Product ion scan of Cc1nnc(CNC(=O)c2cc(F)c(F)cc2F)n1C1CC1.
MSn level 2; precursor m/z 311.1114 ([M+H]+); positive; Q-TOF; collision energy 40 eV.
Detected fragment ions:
159.006 | 100 [C7H2F3O+] / 136.087 | 48 [C7H10N3+] / 68.049 | 8 / 131.011 | 6 [C6H2F3+] / 124.087 | 5 [C6H10N3+] / 78.034 | 3 / 96.056 | 2 [C4H6N3+] / 95.060 | 2
